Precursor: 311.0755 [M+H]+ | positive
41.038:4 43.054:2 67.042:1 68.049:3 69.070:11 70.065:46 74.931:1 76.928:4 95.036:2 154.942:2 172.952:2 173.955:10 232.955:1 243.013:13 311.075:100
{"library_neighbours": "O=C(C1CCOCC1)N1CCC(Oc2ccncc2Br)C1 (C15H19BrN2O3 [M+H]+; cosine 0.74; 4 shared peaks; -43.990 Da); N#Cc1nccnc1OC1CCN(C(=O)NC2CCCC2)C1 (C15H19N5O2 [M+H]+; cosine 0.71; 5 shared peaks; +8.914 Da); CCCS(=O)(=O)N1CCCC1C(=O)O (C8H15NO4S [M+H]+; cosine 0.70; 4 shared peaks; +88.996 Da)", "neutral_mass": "310.0681", "formula": "C14H19BrN2O", "groups": "tertiary amine, pyridine, pyrrolidine, aryl bromide", "smiles": "Brc1cnccc1OC1CCN(C2CCCC2)C1", "instrument": "Orbitrap ID-X, MSn scans merged into one pseudo-MS2", "collision_energy": "NCE 15/20/40/45/60 merged"}
